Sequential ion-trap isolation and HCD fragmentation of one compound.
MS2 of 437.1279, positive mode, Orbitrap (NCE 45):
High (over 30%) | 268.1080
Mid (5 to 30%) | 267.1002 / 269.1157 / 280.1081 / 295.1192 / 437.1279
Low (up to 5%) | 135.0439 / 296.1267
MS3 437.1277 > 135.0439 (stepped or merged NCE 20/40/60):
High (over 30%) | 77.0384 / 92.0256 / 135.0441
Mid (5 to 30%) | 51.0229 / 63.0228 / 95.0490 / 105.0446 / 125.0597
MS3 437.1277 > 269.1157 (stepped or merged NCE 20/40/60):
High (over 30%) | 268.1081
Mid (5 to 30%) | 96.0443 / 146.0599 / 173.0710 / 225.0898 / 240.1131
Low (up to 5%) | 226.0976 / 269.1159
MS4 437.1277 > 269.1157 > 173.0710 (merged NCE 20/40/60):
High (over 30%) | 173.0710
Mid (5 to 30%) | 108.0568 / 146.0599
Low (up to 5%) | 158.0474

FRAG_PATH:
C22H21N4O4S+ -(C7H6NO2S)-> C15H15N3O2+
Adduct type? [M+H]+. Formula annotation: C22H20N4O4S. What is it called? 2-(4-methoxyphenyl)-7-(phenylsulfonyl)-5,6,7,8-tetrahydropyrazolo[1,5-a]pyrido[4,3-d]pyrimidin-9(1H)-one. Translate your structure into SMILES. COc1ccc(-c2cc3nc4c(c(=O)n3[nH]2)CN(S(=O)(=O)c2ccccc2)CC4)cc1.
